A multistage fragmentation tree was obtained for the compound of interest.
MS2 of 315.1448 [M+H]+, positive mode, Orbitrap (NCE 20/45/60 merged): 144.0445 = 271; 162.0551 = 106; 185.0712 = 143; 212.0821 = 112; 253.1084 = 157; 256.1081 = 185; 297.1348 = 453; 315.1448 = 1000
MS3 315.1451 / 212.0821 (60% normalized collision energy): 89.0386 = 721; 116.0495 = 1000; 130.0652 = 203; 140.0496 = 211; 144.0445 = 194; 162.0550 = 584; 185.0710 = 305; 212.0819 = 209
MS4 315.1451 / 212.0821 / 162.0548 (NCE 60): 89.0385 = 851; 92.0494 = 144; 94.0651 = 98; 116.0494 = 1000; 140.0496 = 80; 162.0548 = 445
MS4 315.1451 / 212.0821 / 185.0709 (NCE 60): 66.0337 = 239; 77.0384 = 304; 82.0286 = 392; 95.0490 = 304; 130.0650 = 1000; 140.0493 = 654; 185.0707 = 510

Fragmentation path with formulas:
C16H19N4O3+, minus C4H9NO2 gives C12H10N3O+, minus CHN gives C11H9N2O+
Formula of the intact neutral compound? C16H18N4O3
Propose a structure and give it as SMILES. Cc1cc(Nc2ccccc2C(=O)O)nc(N2CCOCC2)n1
